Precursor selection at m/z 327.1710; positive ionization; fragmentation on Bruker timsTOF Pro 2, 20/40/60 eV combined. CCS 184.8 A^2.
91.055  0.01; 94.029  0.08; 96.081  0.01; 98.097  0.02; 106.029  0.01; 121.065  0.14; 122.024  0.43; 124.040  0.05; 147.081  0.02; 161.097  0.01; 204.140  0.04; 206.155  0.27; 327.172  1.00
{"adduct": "[M+H]+", "candidate_formulas": "C12H22N8OS (0.0 ppm), C19H22N2O3 (+2.1 ppm), C10H27N6O2PS (-5.1 ppm); 39 CHNOPSFCl formulas within 10 ppm", "formula": "C19H22N2O3", "fragments": "206.155 C13H20NO+, 122.024 C6H4NO2+, 121.065 C8H9O+", "diagnostic_ions": "121.065 = methoxybenzyl", "rdbe": "10", "smiles": "C(=O)(c1ccc(O)nc1)N1CCC(Cc2ccc(OC)cc2)CC1"}
